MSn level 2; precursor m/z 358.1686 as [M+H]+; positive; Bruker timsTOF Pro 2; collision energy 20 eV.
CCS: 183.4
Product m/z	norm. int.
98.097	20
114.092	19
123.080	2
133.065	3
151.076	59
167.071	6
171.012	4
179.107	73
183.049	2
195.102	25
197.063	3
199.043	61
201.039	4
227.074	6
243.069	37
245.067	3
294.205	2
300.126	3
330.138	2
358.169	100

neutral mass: 357.1610
precursor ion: C17H28NO5S+
fragments: 300.126 C14H22NO4S+; 243.069 C11H15O4S+; 227.074 C11H15O3S+; 199.043 C9H11O3S+; 179.107 C11H15O2+; 151.076 C9H11O2+; 114.092 C6H12NO+; 98.097 C6H12N+
formula: C17H27NO5S
rdbe: 5
groups: sulfonamide, benzene ring, morpholine
smiles: CCOc1cc(S(=O)(=O)N2CC(C)OC(C)C2)c(OCC)cc1C
